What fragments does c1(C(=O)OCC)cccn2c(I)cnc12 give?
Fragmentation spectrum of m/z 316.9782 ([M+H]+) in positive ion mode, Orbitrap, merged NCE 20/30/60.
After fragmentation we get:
strong (>30%): 116.037 [C7H4N2+] 242.941 [C7H4IN2+] 288.947 [C8H6IN2O2+] 316.978 [C10H10IN2O2+]
medium (5-30%): 134.047 [C7H6N2O+]
weak (<5%): 215.931 260.952 [C7H6IN2O+] 270.937 [C8H4IN2O+]
